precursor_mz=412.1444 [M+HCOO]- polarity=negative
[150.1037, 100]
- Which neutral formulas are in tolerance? C17H23FN3O3P (+0.2 ppm), C19H21N5OS (-1.3 ppm), C14H27ClN3O4P (+9.3 ppm); 73 CHNOPSFCl formulas within 10 ppm
- Composition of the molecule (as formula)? C19H21N5OS
- What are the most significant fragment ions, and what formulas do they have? 150.1037 C8H12N3-
- What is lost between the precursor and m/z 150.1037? C12H10N2O3S
- What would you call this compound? N-[(2-phenyl-1,3-thiazol-4-yl)methyl]-2-(1H-pyrazol-3-yl)piperidine-1-carboxamide
- What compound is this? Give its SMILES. O=C(NCc1csc(-c2ccccc2)n1)N1CCCCC1c1cc[nH]n1
- Instrument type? Bruker timsTOF Pro 2
- CE: 40 eV
- CCS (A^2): 202.9
